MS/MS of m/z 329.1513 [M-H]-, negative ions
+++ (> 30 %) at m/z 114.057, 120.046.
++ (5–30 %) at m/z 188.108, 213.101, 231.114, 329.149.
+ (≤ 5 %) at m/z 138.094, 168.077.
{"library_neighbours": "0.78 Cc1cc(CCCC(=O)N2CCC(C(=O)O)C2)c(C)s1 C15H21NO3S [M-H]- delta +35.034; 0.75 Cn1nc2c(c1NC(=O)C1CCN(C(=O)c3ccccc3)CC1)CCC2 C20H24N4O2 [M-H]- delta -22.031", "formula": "C18H22N2O4", "smiles": "O=C(NCC1(C(=O)O)CC1)C1CCN(C(=O)c2ccccc2)CC1", "instrument": "Bruker timsTOF Pro 2", "collision_energy": "40 eV", "ccs": "186.4"}
